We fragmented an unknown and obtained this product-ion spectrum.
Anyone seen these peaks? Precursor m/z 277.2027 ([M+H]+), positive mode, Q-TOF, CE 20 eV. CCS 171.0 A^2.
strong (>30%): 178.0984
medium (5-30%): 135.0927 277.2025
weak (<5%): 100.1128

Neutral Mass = 276.1950
Precursor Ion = C15H25N4O+
Formula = C15H24N4O
Rdbe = 6
Groups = urea; piperidine; imidazole
Smiles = c1c(CNC(=O)N2CCCC(C)C2)nc2n1CCCC2
